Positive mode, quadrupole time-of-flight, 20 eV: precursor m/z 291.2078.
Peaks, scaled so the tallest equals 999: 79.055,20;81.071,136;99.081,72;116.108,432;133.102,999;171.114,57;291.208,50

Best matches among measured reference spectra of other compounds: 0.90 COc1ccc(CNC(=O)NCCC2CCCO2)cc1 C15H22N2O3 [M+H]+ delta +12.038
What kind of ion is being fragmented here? [M+H]+
Chemical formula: C17H26N2O2
Assign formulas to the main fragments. 171.114 C8H15N2O2+; 133.102 C10H13+; 116.108 C6H14NO+; 99.081 C6H11O+; 81.071 C6H9+
Any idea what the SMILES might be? C1(CCO)CC(NC(=O)NCc2c(C)cc(C)cc2C)C1
